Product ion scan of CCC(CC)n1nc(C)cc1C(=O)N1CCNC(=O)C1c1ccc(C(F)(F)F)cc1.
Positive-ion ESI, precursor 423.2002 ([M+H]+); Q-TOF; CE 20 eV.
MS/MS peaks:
MAJOR, above 30% of base peak:
325.1278 [C15H16F3N4O+], 353.1229 [C16H16F3N4O2+], 423.2009 [C21H26F3N4O2+]
MODERATE, 5-30%:
109.0403, 152.0830
MINOR, below 5%:
151.0986, 336.0957 [C16H13F3N3O2+]
